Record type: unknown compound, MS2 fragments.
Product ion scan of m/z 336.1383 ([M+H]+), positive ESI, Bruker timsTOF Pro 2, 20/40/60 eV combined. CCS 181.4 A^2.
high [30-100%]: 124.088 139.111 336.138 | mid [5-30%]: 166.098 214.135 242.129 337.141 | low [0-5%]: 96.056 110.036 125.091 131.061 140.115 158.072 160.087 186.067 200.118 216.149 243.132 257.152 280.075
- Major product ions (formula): 242.129 C14H16N3O+, 214.135 C13H16N3+, 166.098 C8H12N3O+
- Propose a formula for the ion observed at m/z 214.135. C13H16N3+
- Which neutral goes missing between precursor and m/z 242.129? C2H6O2S
- State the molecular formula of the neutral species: C16H21N3O3S
- Predicted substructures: amide; benzene ring; pyrazole
- Which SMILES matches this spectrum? C(=O)(CS(C)(=O)=O)Nc1cc(C(C)(C)C)nn1-c1ccccc1
